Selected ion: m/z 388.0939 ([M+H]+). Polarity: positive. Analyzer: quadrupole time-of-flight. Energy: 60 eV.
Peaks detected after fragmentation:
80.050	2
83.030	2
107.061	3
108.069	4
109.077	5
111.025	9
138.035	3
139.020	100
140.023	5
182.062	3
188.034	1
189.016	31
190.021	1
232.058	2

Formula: C16H16F3N3O3S. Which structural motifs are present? amide, benzene ring, pyrazole, aryl fluoride. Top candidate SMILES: FC(F)Oc1ccc(C(=O)N2CCS(=O)CC2c2cnn(C)c2)cc1F.
